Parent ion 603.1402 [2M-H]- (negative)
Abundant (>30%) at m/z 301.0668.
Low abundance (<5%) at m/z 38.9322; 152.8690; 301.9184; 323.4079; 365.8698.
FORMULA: C15H14N2O3S
RDBE: 10
INSTRUMENT: Bruker timsTOF Pro 2
COLLISION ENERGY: stepped 20/40/60 eV
